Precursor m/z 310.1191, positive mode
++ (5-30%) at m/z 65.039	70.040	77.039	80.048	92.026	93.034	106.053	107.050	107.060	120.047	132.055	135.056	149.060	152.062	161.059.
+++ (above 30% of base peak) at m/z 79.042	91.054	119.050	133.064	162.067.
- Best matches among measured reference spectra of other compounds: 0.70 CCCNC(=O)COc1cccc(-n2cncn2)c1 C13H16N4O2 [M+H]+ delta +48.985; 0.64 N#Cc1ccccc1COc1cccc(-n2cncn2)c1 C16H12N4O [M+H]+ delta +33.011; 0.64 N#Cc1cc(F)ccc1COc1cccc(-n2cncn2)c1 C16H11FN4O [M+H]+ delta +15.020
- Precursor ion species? [M+H]+
- Neutral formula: C17H15N3O3
- Looking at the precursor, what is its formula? C17H16N3O3+
- Which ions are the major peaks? 162.067 C8H8N3O+, 149.060 C9H9O2+, 133.064 C9H9O+, 119.050 C8H7O+, 107.050 C7H7O+, 93.034 C6H5O+, 91.054 C7H7+, 70.040 C2H4N3+
- Identify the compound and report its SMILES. COC(=O)c1ccccc1COc1cccc(-n2cncn2)c1
- Which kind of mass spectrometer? Bruker timsTOF Pro 2
- Which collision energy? 60 eV
- CCS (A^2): 170.6
